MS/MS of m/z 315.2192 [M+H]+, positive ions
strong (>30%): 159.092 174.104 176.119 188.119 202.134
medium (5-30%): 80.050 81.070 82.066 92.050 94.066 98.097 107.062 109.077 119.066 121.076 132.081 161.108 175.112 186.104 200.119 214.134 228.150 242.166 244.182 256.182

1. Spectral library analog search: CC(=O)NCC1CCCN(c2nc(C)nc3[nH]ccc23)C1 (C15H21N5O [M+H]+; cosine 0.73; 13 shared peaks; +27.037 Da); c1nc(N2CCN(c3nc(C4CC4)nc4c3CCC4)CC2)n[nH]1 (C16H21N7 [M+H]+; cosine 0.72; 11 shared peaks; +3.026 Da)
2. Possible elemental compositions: C8H27FN10S (-1.8 ppm), C17H31ClN2O (-1.8 ppm), C18H26N4O (+4.0 ppm), C11H23FN10 (+8.9 ppm); 13 CHNOPSFCl formulas within 10 ppm
3. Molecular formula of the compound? C18H26N4O
4. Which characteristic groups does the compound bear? amide; piperidine; pyrimidine
5. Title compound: N-[(1-{2-cyclopropyl-5H,6H,7H-cyclopenta[d]pyrimidin-4-yl}piperidin-3-yl)methyl]acetamide
6. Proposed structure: CC(=O)NCC1CCCN(c2nc(C3CC3)nc3c2CCC3)C1
7. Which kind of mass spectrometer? Bruker timsTOF Pro 2
8. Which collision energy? 60 eV
9. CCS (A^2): 174.2
